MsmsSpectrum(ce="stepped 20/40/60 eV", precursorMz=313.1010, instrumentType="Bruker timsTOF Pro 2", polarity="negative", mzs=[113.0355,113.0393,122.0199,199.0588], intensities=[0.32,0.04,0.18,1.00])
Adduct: [M-H]-
Neutral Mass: 314.1089
Precursor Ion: C17H17N2O2S-
Formula: C17H18N2O2S
Smiles: CC(NC(=O)C(Sc1ccccc1)c1ccccc1)C(N)=O
